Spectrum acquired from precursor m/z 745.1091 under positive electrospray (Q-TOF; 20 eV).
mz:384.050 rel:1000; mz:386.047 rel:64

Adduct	[2M+Na]+
Formula	C15H14F3NO4S
